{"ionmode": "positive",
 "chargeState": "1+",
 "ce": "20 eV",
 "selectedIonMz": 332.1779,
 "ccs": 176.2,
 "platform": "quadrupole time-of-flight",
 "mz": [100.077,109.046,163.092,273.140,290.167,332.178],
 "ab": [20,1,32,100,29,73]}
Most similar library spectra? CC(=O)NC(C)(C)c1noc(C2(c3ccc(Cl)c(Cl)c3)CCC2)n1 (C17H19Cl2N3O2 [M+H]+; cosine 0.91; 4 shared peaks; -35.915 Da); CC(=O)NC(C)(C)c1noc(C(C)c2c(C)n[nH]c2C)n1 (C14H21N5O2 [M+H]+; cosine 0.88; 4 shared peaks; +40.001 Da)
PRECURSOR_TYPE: [M+H]+
Formula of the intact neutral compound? C18H22FN3O2
Q: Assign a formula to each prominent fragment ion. 290.167 C16H21FN3O+, 273.140 C16H18FN2O+, 163.092 C11H12F+, 100.077 C5H10NO+
Inferred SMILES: Fc1ccc(C2(c3nc(C(C)(C)NC(C)=O)no3)CCCC2)cc1
